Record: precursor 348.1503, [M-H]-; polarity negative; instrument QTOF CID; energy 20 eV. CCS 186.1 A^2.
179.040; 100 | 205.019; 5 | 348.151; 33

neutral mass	349.1572
formula	C16H23N5O2S
fragments	205.019 C8H5N4OS-, 179.040 C7H7N4S-
smiles	O=C(NCc1nc(-c2cccs2)n[nH]1)NC(CO)C1CCCCC1
